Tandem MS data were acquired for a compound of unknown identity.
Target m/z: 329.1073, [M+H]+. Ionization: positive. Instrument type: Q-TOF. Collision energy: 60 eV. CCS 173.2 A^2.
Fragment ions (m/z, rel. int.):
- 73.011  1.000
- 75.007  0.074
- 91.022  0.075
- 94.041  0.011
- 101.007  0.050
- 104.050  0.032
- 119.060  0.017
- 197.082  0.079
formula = C16H16N4O2S
smiles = CC(CC(=O)OC)Sc1ccc2nnc(-c3ccccc3)n2n1
name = methyl 3-({3-phenyl-[1,2,4]triazolo[4,3-b]pyridazin-6-yl}sulfanyl)butanoate
